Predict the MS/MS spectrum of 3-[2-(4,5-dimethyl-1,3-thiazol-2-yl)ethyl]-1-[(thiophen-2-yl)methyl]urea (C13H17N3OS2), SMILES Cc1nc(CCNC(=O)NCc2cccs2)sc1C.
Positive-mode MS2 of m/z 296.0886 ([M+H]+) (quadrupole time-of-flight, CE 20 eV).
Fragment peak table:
m/z, Relative, annotation
97.0109, 6, C5H5S+
140.0534, 7, C7H10NS+
157.0801, 15, C7H13N2S+
183.0595, 100, C8H11N2OS+
185.0561, 5, 
296.0884, 4, C13H18N3OS2+
